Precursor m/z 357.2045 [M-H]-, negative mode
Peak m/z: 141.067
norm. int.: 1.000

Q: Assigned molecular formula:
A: C18H26N6O2
Q: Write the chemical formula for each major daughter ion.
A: 141.067 C6H9N2O2-
Q: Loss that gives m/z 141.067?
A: C12H16N4
Q: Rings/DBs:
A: 9
Q: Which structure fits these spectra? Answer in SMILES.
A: CCCc1c(NC(=O)NC(CCC)C(N)=O)cnn1-c1cc(C)ccn1
Q: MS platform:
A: Orbitrap ID-X
Q: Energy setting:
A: NCE 30%
